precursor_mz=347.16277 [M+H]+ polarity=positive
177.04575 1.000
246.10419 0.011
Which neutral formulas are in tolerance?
C16H19FN6O2 (+0.4 ppm), C17H27ClO5 (+2.3 ppm), C21H21F3O (+3.0 ppm), C23H22O3 (-4.0 ppm), C15H23FN2O6 (+4.3 ppm); 34 CHNOPSFCl formulas within 5 ppm
Which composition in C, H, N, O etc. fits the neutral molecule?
C16H19FN6O2
Best-matching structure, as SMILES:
Cc1nnnn1-c1ccc(C(=O)N2CCCC2C(=O)N(C)C)c(F)c1
Which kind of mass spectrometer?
Orbitrap ID-X
CE:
20% (normalized)
